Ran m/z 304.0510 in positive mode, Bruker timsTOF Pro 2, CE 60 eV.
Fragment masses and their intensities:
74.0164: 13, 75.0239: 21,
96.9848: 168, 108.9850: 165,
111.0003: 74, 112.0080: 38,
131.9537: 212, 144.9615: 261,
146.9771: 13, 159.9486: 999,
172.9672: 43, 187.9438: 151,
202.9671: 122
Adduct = [M+H]+
Formula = C13H15Cl2NO3
Groups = amide; methoxy; benzene ring; aryl chloride
Smiles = COc1cc(Cl)c(Cl)cc1C(=O)N1CCCOCC1
Name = 4-(4,5-dichloro-2-methoxybenzoyl)-1,4-oxazepane
